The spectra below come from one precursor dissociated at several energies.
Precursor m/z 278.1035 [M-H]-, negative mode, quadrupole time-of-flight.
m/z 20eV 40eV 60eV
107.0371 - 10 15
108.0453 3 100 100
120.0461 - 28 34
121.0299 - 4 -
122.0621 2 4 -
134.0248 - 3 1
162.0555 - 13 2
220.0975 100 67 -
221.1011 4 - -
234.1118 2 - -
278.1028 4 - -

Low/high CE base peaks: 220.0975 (C12H14NO3-) / 108.0453 (C6H6NO-).
FORMULA	C14H17NO5
SMILES	COC1CC(C(=O)Nc2cccc(OCC(=O)O)c2)C1
NAME	2-[3-(3-methoxycyclobutaneamido)phenoxy]acetic acid
